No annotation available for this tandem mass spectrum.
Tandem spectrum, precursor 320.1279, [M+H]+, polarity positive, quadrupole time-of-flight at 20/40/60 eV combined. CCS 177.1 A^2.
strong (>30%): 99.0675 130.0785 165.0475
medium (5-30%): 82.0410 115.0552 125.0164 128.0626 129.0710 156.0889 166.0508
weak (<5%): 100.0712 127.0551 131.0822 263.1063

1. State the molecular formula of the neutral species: C15H18ClN5O
2. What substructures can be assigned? urea; benzene ring; aryl chloride
3. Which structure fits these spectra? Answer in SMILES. CNC(=O)NCc1cn(C2CCCc3ccc(Cl)cc32)nn1
